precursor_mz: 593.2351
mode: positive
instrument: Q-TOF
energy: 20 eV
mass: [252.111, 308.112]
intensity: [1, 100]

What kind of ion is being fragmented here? [2M+Na]+. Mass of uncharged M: 285.1226. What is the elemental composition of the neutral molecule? C14H15N5O2. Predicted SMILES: NC(=O)Cn1cc(C(=O)NC2Cc3ccccc3C2)nn1. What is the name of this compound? 1-(carbamoylmethyl)-N-(2,3-dihydro-1H-inden-2-yl)-1H-1,2,3-triazole-4-carboxamide.
